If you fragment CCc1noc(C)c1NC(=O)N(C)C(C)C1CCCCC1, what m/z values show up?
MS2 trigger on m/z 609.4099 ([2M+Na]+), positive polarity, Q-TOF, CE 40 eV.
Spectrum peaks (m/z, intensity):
87.0446, 4 / 102.0679, 3 / 122.0245, 3 C6H4NO2+ / 162.1276, 6 / 233.1635, 24 / 233.1681, 4 /
234.1463, 3 / 261.1567, 82 / 316.2004, 100 C16H27N3NaO2+
